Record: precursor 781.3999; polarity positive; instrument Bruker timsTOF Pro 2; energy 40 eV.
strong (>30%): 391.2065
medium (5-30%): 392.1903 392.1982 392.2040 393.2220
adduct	[2M+H]+
neutral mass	390.1980
formula	C19H24F2N6O
precursor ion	C38H49F4N12O2+
